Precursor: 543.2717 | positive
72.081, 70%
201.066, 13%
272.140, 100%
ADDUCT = [2M+H]+
FORMULA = C15H17N3O2
SMILES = CN(C(=O)NCc1cc(=O)[nH]c2ccccc12)C1CC1
INSTRUMENT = Bruker timsTOF Pro 2
COLLISION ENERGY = 40 eV
CCS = 221.4
